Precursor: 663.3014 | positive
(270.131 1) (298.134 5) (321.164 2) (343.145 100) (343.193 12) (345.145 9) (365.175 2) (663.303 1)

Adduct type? [2M+Na]+. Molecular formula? C17H24N2O2S. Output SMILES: O=C(NCCN1CCCCCC1=O)c1csc2c1CCCC2. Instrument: Bruker timsTOF Pro 2. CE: stepped 20/40/60 eV. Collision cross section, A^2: 258.5.
